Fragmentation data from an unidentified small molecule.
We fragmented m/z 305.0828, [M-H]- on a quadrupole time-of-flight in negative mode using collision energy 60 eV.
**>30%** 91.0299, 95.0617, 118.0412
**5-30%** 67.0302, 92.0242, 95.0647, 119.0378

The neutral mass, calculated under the [M-H]- assumption, is 305.0828 + 1.0073 = 306.0901 Da.
Taking C12H14N6O2S from the 61 candidates at 10 ppm (+0.6 ppm error, RDBE 9).
Which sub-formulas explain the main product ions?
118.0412 C6H4N3-, loss of C6H9N3O2S
95.0617 C5H7N2-, loss of C7H6N4O2S
67.0302 C3H3N2-, loss of C9H10N4O2S
Fragment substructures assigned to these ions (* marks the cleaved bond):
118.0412 *c1nnc2ccccn12
95.0617 *c1cnn(CC)c1
67.0302 *c1cnn(*)c1
Identified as 1-ethyl-N-({[1,2,4]triazolo[4,3-a]pyridin-3-yl}methyl)-1H-pyrazole-4-sulfonamide (C12H14N6O2S); SMILES: c1ccc2nnc(CNS(=O)(=O)c3cnn(CC)c3)n2c1
Remember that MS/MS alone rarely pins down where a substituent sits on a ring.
